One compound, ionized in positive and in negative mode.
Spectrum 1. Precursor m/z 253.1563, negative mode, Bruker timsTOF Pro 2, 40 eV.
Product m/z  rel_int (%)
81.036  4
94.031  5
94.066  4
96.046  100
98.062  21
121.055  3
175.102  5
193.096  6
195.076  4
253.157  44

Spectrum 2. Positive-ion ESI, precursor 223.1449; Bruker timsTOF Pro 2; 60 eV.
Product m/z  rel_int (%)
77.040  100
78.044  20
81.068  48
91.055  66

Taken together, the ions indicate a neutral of 254.1636 from 253.1563 as [M-H]-, 254.1638 from 223.1449 as [M+H-CH3OH]+.
{"formula": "C13H22N2O3", "fragments": "from the [M-H]- precursor, 175.102 C11H13NO-; 98.062 C5H8NO-; 96.046 C5H6NO-; 94.066 C6H8N-; 94.031 C5H4NO-", "smiles": "COCC1(CNC(=O)C2CCCC(=O)N2)CCC1", "name": "(2R)-N-{[1-(methoxymethyl)cyclobutyl]methyl}-6-oxopiperidine-2-carboxamide"}
